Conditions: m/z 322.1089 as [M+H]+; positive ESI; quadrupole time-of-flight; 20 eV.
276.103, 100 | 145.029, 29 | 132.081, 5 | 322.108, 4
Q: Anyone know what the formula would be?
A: C19H15NO4
Q: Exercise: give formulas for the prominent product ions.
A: 276.103 C18H14NO2+; 145.029 C9H5O2+; 132.081 C9H10N+
Q: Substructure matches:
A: carboxylic acid; amide; benzene ring; furan
Q: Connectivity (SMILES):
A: O=C(O)C1c2ccccc2CCN1C(=O)c1cc2ccccc2o1
